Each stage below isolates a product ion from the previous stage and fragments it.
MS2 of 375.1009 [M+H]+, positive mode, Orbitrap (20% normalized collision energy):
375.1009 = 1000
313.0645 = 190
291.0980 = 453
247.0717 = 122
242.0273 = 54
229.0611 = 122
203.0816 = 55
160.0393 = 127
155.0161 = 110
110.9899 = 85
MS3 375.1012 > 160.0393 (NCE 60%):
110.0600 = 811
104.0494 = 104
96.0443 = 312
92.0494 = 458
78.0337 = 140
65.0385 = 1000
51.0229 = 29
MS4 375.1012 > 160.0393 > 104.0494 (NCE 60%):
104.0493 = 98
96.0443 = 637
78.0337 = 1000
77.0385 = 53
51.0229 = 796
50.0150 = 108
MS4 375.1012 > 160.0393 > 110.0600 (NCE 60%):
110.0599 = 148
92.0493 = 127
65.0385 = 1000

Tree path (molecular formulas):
C18H19N2O5S+ -(C9H13NO3S)-> C9H6NO2+ -(C2O2)-> C7H6N+
Formula: C18H18N2O5S
Smiles: C(CO)OCCN1C(=O)C(O)=C(C(=O)c2cccs2)C1c1ccccn1
